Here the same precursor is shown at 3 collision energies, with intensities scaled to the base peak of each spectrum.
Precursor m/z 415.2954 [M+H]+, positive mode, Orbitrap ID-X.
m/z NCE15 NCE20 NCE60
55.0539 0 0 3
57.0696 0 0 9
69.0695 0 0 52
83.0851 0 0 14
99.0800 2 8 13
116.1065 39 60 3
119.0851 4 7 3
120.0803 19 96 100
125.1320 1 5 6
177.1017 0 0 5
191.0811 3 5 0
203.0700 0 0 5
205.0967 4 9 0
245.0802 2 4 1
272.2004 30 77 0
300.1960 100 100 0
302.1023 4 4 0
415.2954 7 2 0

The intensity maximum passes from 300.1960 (C19H26NO2+) at low energy to 120.0803 (C8H10N+) at high energy.
1. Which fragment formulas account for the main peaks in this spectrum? 300.1960 C19H26NO2+; 272.2004 C18H26NO+; 120.0803 C8H10N+; 116.1065 C6H14NO+; 99.0800 C6H11O+; 83.0851 C6H11+; 69.0695 C5H9+
2. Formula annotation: C25H38N2O3
3. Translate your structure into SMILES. CC(C)C1CCC(C(=O)NC(Cc2ccccc2)C(=O)NCC2CCOCC2)CC1
